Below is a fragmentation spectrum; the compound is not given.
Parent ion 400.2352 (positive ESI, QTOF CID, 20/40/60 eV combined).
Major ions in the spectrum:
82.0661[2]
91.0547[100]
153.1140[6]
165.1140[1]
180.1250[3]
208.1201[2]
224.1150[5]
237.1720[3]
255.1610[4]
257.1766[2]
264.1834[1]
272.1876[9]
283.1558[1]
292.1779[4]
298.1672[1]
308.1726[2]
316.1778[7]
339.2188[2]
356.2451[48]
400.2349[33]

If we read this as [M+H]+, the neutral should be 400.2352 - 1.0073 = 399.2279 Da.
formula_candidates=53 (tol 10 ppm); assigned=C21H29N5O3; error=+2.2 ppm; rdbe=10
Fragments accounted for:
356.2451 C20H30N5O+, loss of carbon dioxide (CO2)
316.1778 C16H22N5O2+, loss of C5H8O
272.1876 C15H22N5+, loss of C6H8O3
153.1140 C7H13N4+, loss of C14H17NO3
91.0547 C7H7+, loss of C14H23N5O3; benzyl/tropylium
Fragmentation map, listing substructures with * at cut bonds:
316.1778 *N1CCC(c2n[nH]c(CNC(=O)OCc3ccccc3)n2)CC1
153.1140 *c1nc(C2CCN(*)CC2)n[nH]1
91.0547 *Cc1ccccc1
Final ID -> CC(C)CC(=O)N1CCC(c2n[nH]c(CNC(=O)OCc3ccccc3)n2)CC1 | C21H29N5O3
